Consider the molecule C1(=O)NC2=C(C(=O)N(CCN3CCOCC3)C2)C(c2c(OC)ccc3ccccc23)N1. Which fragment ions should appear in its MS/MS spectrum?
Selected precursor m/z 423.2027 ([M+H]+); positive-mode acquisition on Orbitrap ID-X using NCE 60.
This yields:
[178.0610,100] "C8H8N3O2+"
[137.0343,8] "C6H5N2O2+"
[114.0910,7] "C6H12NO+"
[261.1028,5] "C17H13N2O+"
[150.0296,4] "C6H4N3O2+"
[137.0707,4] "C7H9N2O+"
[150.0660,3] "C7H8N3O+"
